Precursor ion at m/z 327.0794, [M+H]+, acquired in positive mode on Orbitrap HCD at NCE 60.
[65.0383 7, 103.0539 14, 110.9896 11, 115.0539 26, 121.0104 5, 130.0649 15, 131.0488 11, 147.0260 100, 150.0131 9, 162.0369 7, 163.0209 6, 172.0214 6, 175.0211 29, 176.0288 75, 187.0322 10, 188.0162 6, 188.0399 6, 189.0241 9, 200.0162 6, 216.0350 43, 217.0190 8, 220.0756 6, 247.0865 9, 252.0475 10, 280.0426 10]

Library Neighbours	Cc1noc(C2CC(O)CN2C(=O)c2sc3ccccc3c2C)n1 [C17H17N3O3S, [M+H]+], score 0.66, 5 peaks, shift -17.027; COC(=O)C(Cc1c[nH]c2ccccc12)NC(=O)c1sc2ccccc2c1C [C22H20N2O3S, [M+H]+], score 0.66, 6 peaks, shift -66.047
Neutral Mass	326.0725
Formula	C17H14N2O3S
Smiles	c1(-c2ccc(C(O)CNc3nc4ccccc4o3)s2)ccco1
